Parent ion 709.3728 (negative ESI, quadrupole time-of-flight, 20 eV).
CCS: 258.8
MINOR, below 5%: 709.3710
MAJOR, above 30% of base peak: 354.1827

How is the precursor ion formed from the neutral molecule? [2M-H]-. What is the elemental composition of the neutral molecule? C20H25N3O3. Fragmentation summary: 354.1827 C20H24N3O3-.
